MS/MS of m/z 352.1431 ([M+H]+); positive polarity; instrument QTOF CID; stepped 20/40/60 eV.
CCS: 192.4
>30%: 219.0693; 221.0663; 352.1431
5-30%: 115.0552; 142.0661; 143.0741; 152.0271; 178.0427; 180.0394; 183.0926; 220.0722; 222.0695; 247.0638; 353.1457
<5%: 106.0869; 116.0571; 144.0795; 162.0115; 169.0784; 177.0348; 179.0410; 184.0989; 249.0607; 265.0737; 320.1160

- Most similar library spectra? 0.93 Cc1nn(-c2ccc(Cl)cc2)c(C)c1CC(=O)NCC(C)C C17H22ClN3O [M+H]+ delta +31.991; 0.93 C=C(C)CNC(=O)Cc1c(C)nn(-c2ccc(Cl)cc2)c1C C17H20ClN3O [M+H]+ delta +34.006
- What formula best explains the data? C17H22ClN3O3
- Which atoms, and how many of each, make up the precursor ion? C17H23ClN3O3+
- Annotated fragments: 320.1160 C16H19ClN3O2+, 247.0638 C13H12ClN2O+, 219.0693 C12H12ClN2+, 183.0926 C12H11N2+, 106.0869 C4H12NO2+
- Compound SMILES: COCC(O)CNC(=O)Cc1c(C)nn(-c2ccc(Cl)cc2)c1C
- Record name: 2-[1-(4-chlorophenyl)-3,5-dimethyl-1H-pyrazol-4-yl]-N-(2-hydroxy-3-methoxypropyl)acetamide
